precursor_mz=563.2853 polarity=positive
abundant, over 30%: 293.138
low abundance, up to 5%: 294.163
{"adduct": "[2M+Na]+", "neutral_mass": "270.1481", "formula": "C15H18N4O", "fragments": "293.138 C15H18N4NaO+", "rdbe": "9", "instrument": "Bruker timsTOF Pro 2", "collision_energy": "stepped 20/40/60 eV", "ccs": "223.9"}
